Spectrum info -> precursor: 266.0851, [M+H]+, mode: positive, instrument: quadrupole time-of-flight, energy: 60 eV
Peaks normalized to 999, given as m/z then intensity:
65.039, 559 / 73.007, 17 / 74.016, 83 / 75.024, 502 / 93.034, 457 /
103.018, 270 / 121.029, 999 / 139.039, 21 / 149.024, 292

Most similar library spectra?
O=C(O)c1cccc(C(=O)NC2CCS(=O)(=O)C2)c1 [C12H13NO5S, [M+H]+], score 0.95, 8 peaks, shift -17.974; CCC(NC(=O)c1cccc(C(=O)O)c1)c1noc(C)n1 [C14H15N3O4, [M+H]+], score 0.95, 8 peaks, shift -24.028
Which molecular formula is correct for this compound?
C13H15NO3S
In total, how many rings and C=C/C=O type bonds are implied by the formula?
7
Elucidated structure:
O=C(O)c1ccc(C(=O)N2CCCSCC2)cc1
